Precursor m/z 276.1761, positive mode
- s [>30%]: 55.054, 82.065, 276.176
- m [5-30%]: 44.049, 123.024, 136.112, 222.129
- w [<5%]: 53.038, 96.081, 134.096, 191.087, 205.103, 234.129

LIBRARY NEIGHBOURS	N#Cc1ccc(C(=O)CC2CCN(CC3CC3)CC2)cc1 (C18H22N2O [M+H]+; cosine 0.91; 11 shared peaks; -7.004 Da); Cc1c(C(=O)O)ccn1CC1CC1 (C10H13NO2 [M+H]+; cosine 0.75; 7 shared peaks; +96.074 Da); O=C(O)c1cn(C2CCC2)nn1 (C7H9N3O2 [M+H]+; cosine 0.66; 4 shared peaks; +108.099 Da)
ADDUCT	[M+H]+
FORMULA	C17H22FNO
RDBE	7
CLASS	Organic oxygen compounds > Organooxygen compounds > Carbonyl compounds
GROUPS	ketone, tertiary amine, benzene ring, piperidine, aryl fluoride
SMILES	O=C(CC1CCN(CC2CC2)CC1)c1ccc(F)cc1
INSTRUMENT	Orbitrap ID-X
COLLISION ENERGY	merged NCE 20/45/60
